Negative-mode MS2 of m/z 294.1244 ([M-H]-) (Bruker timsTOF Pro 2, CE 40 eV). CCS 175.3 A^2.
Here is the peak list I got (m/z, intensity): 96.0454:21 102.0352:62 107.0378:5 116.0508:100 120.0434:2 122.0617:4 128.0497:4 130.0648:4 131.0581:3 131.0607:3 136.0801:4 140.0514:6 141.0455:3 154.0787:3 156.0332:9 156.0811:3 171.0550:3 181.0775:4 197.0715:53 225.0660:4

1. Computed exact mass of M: 295.1321
2. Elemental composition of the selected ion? C17H16N3O2-
3. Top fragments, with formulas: 197.0715 C12H9N2O-; 156.0332 C9H4N2O-; 116.0508 C8H6N-; 102.0352 C7H4N-; 96.0454 C5H6NO-
4. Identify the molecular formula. C17H17N3O2
5. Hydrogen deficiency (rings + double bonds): 11
6. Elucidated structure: CC#CCNC(=O)C1CCC(=O)N1Cc1cccc(C#N)c1
